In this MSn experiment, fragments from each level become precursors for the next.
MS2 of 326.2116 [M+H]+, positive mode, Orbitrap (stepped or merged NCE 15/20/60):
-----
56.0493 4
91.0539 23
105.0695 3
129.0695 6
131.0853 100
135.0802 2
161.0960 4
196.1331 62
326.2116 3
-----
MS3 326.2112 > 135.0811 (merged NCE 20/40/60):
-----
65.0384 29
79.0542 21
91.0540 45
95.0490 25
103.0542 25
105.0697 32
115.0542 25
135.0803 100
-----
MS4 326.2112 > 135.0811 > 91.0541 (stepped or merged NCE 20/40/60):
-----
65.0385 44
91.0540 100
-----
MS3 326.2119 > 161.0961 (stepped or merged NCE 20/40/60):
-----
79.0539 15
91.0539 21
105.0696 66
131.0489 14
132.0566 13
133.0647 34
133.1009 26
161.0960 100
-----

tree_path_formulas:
C21H28NO2+ -(C12H17NO)-> C9H11O+ -(C2H4O)-> C7H7+
C21H28NO2+ -(C10H15NO)-> C11H13O+
Question: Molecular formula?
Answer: C21H27NO2
Question: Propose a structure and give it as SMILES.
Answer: CCc1ccccc1OCC(O)CNC1CCCc2ccccc21
